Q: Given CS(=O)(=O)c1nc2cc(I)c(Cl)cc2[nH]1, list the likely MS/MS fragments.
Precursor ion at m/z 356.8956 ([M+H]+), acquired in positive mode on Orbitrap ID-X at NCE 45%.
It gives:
78.984 75 "CH3O2S+"; 139.006 170; 151.006 64 "C7H4ClN2+"; 152.013 198 "C7H5ClN2+"; 167.000 171; 185.011 103; 229.991 771 "C8H7ClN2O2S+"; 277.910 999 "C7H4ClIN2+";
278.918 358 "C7H5ClIN2+"; 292.897 88; 293.905 913; 356.896 621 "C8H7ClIN2O2S+"
